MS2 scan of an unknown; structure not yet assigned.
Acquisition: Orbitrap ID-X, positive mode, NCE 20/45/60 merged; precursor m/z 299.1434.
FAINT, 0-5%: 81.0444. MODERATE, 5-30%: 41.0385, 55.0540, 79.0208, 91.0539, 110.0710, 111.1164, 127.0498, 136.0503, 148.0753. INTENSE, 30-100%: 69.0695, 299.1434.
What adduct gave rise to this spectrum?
[M+H]+
Neutral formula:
C14H22N2O3S
Assigned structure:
CC1CC(C)CC(c2nc(C3(S(C)(=O)=O)CC3)no2)C1
Compound:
5-(3,5-dimethylcyclohexyl)-3-(1-methanesulfonylcyclopropyl)-1,2,4-oxadiazole
